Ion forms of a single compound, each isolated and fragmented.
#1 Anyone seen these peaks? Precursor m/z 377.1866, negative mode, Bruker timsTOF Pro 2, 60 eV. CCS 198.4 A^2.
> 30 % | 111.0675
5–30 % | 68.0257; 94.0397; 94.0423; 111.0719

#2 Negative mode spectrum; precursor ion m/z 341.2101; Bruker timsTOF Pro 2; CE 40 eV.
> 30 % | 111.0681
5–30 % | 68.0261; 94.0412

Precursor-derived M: 342.2172 from 377.1866 as [M+Cl]-, 342.2174 from 341.2101 as [M-H]-.
Question: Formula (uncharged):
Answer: C18H26N6O
Question: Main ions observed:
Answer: from the [M-H]- precursor, 111.0681 C4H7N4-; 94.0412 C4H4N3-; 68.0261 C2H2N3-
Question: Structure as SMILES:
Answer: c1nc(C(C)NC(=O)NCC2CCN(Cc3ccccc3)CC2)n[nH]1
